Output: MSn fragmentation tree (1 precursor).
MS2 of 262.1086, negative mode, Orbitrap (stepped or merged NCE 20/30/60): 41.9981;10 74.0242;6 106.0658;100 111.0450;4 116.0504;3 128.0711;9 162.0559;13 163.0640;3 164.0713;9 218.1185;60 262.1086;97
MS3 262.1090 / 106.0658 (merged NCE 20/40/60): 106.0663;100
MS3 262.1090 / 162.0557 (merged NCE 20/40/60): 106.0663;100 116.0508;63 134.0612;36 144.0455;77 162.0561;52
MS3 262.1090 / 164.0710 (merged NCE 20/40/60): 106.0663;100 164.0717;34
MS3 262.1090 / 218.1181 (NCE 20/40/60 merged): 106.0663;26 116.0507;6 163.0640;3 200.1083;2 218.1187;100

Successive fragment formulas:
C14H16NO4-, minus C7H8O4 gives C7H8N-
C14H16NO4-, minus C5H8O2 gives C9H8NO2-
C14H16NO4-, minus C5H6O2 gives C9H10NO2-
C14H16NO4-, minus CO2 gives C13H16NO2-
Precursor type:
[M-H]-
What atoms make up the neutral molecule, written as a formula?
C14H17NO4
Any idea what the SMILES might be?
Cc1ccc(C(=O)O)cc1NC(=O)COCC1CC1
